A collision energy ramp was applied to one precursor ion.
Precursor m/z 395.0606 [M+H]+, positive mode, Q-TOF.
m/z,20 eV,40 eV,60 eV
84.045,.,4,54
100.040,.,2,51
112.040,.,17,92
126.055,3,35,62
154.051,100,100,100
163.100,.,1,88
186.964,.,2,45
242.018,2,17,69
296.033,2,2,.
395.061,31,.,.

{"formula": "C17H19BrN2O4", "smiles": "CC1(C)CN(C(=O)CCN2C(=O)CCC2=O)c2ccc(Br)cc2O1"}
